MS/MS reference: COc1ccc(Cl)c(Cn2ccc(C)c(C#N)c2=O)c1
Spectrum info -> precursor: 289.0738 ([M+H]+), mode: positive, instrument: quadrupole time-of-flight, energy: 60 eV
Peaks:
- high: 77.039 [C6H5+] 89.039 [C7H5+] 91.055 [C7H7+] 99.000 [C5H4Cl+] 105.034 [C7H5O+] 112.008 [C6H5Cl+] 125.016 [C7H6Cl+] 155.026 [C8H8ClO+]
- mid: 140.003 [C7H5ClO+]
- low: 72.985 111.000 [C6H4Cl+] 120.058
Collision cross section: 165.3
